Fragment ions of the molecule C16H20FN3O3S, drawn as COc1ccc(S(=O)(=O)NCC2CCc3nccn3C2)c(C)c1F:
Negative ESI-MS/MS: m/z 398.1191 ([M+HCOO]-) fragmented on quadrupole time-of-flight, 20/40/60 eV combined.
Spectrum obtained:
77.965:4[NO2S-] 124.033:7 139.044:2 140.028:8[C5H6N3S-] 152.052:8 187.994:12 203.005:2[C7H6FNO3S-] 216.014:11[C8H7FNO3S-] 352.113:100[C16H19FN3O3S-]
